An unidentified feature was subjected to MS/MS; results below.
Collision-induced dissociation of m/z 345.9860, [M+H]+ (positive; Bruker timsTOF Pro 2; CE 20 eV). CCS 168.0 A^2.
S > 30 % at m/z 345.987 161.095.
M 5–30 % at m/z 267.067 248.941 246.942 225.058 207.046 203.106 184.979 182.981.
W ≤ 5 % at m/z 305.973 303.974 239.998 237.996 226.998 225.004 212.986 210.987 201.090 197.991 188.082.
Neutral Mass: 344.9783
Precursor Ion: C11H13BrN3O3S+
Fragments: 267.067 C11H13N3O3S+, 246.942 C8H8BrO2S+, 182.981 C8H8Br+
Neutral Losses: Br (a bromine radical) to 267.067
Formula: C11H12BrN3O3S
Rdbe: 7
Groups: sulfonamide, benzene ring, aryl bromide
Smiles: Cc1nc(NS(=O)(=O)c2cc(C)c(Br)cc2C)no1
